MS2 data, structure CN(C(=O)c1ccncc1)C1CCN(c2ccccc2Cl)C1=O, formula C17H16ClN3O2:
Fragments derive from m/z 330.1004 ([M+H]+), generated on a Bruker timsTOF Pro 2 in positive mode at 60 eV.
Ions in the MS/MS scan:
dominant, > 30 %: 140.027 [C7H7ClN+], 107.061, 80.051 [C5H6N+], 79.043 [C5H5N+]
intermediate, 5–30 %: 237.104, 194.038 [C10H9ClNO+], 138.011 [C7H5ClN+], 137.072 [C7H9N2O+], 130.066 [C9H8N+], 118.066 [C8H8N+], 117.058 [C8H7N+], 111.000 [C6H4Cl+], 109.076 [C6H9N2+], 108.069 [C6H8N2+], 108.045 [C6H6NO+], 105.057 [C7H7N+], 104.051 [C7H6N+], 96.046 [C5H6NO+], 78.035 [C5H4N+], 77.040 [C6H5+]
Ion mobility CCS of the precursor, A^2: 179.8
